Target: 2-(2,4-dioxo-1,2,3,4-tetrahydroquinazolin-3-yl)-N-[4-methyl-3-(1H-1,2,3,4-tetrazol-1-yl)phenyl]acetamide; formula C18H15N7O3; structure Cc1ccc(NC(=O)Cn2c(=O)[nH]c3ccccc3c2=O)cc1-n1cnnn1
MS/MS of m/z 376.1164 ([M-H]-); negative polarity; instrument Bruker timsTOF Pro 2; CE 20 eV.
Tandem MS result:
146.072 69
157.041 29 C9H5N2O-
161.035 2 C8H5N2O2-
172.052 16 C9H6N3O-
175.051 14 C9H7N2O2-
201.031 69 C10H5N2O3-
286.111 8
304.121 9
321.101 8
330.101 43
348.112 70
376.117 100 C18H14N7O3-
Ion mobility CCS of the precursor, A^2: 191.4
